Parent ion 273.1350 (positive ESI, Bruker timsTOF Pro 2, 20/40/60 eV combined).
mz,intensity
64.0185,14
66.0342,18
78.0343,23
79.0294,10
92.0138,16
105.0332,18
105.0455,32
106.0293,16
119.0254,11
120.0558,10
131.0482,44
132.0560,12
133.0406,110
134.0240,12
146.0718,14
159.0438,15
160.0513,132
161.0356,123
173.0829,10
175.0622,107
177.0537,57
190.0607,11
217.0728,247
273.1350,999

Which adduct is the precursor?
[M+H]+
Which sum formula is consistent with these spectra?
C14H16N4O2
Compound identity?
2-(2,2-dimethylpropyl)-5-{3-methyl-[1,2]oxazolo[5,4-b]pyridin-5-yl}-1,3,4-oxadiazole
Structure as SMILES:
Cc1noc2ncc(-c3nnc(CC(C)(C)C)o3)cc12
